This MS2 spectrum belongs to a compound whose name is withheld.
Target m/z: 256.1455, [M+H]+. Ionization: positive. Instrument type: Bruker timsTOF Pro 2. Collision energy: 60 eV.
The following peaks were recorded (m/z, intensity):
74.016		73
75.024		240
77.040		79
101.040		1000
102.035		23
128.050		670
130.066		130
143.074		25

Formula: C15H17N3O
Smiles: c1cc(C(=O)N2CCN(C)CC2)c2ccccc2n1
